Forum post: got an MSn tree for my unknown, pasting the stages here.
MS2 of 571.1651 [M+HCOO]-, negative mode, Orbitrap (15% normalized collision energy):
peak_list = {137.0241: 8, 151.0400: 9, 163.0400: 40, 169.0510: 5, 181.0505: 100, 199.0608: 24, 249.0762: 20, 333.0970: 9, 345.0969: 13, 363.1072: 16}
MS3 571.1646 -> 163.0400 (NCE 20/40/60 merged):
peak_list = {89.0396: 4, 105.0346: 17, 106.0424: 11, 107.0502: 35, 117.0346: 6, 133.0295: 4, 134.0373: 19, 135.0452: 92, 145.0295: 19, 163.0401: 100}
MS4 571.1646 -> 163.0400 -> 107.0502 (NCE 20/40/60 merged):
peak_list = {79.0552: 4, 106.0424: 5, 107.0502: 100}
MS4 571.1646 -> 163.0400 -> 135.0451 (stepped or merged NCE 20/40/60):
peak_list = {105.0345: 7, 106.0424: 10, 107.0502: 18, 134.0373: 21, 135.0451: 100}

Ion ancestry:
C25H31O15- -(C16H24O12)-> C9H7O3- -(C2O2)-> C7H7O-
C25H31O15- -(C16H24O12)-> C9H7O3- -(CO)-> C8H7O2-
formula: C24H30O13
class: Tannins / Hydrolyzable tannins
np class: Terpenoids / Monoterpenoids / Iridoids monoterpenoids
smiles: OC1C(OC2OC=CC3C(OC(=O)c4ccc(OC)c(OC)c4)C4OC4(CO)C23)OC(CO)C(O)C1O
name: 6-O-Veratroylcatalpol
